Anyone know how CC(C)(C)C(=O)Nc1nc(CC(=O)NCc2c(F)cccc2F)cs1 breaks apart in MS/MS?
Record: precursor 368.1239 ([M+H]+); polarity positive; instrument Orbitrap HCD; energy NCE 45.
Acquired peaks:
above 30% of base peak at m/z 57.0696; 127.0350; 197.0739.
5-30% at m/z 113.0164; 141.0113; 144.0616; 225.0691; 239.0448.
below 5% at m/z 115.0320; 284.0664.
